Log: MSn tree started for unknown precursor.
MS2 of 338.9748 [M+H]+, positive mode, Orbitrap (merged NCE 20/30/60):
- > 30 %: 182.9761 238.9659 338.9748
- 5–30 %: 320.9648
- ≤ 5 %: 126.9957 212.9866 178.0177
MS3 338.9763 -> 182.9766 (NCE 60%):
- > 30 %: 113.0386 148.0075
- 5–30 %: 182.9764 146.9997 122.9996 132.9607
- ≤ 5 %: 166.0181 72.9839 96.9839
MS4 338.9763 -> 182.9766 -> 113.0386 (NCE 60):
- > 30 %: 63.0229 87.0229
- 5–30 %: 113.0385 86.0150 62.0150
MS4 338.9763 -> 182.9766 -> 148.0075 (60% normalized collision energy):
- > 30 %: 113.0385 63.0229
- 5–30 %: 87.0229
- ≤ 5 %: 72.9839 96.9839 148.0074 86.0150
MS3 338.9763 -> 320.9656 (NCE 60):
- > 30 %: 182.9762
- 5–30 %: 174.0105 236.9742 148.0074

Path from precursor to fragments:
C14H9Cl2N2O2S+ -(C5H4N2O2S)-> C9H5Cl2+ -(Cl)-> C9H5Cl+
C14H9Cl2N2O2S+ -(H2O)-> C14H7Cl2N2OS+
State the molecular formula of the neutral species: C14H8Cl2N2O2S
Please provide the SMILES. O=C(Nc1nccs1)c1ccc(-c2ccc(Cl)cc2Cl)o1
